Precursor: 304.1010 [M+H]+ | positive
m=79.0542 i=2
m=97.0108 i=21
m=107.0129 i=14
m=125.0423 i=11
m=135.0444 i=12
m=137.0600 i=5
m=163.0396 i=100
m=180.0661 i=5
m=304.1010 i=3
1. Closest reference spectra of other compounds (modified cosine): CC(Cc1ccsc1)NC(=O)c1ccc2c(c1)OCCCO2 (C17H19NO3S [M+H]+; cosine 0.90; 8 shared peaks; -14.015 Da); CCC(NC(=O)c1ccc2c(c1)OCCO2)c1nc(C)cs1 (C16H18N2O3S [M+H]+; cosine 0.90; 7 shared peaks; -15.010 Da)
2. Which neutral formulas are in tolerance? C13H18FNO4S (-1.1 ppm), C16H17NO3S (+2.7 ppm), C10H19F2NO5S (-4.9 ppm), C8H13F4N5O3 (-5.7 ppm); 45 CHNOPSFCl formulas within 10 ppm
3. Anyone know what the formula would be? C16H17NO3S
4. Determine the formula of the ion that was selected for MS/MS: C16H18NO3S+
5. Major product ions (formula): 180.0661 C9H10NO3+, 163.0396 C9H7O3+, 137.0600 C8H9O2+, 135.0444 C8H7O2+, 125.0423 C7H9S+, 107.0129 C6H3O2+, 97.0108 C5H5S+
6. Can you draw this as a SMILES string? O1CCOc2ccc(C(=O)NC(C)Cc3ccsc3)cc21
7. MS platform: Bruker timsTOF Pro 2
8. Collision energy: stepped 20/40/60 eV
9. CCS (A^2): 167.9
